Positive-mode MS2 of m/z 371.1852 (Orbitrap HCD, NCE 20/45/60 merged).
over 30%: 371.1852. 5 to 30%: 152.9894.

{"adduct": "[M+Na]+", "neutral_mass": "348.1950", "candidate_formulas": "C11H25FN10S (-2.5 ppm), C21H24N4O (+2.8 ppm), C17H32O5S (-3.1 ppm), C13H28N6O3S (+4.7 ppm); 18 CHNOPSFCl formulas within 5 ppm", "formula": "C21H24N4O"}
